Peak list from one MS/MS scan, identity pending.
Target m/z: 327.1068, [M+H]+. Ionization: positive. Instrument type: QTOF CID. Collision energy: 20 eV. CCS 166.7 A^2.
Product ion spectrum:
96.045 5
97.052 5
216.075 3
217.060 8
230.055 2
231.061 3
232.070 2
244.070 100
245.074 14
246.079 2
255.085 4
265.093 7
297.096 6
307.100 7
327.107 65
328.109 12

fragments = 307.100 C14H13F2N4O2+; 297.096 C13H12F3N4O+; 255.085 C11H10F3N4+; 244.070 C10H9F3N3O+; 96.045 C5H6NO+
neutral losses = FH (hydrogen fluoride) to 307.100; CH2O (formaldehyde) to 297.096
formula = C14H13F3N4O2
groups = pyridine, pyrazole, trifluoromethyl
smiles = Cc1cc(C(F)(F)F)c2c(=O)n(Cc3cc(C)on3)n(C)c2n1
